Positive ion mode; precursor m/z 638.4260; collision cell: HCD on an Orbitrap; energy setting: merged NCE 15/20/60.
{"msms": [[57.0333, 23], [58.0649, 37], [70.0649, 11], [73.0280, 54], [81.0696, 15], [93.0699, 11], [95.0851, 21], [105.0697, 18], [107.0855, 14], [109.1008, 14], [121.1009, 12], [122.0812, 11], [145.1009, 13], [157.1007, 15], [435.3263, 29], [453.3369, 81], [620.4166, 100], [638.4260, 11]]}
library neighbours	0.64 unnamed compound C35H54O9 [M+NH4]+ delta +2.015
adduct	[M+NH4]+
formula	C35H56O9
precursor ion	C35H60NO9+
fragments	453.3369 C30H45O3+, 435.3263 C30H43O2+, 95.0851 C7H11+, 73.0280 C3H5O2+, 57.0333 C3H5O+
groups	alcohol; glycoside; steroid-type tetracycle
smiles	CC1CC2OC3(OC2C(C)(C)O)C1C1(C)CCC24CC25CCC(OC2OCC(O)C(O)C2O)C(C)(C)C5CCC4C1(C)C3O
name	Cimigenol 3-O-beta-D-xylopyranoside
main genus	Actaea
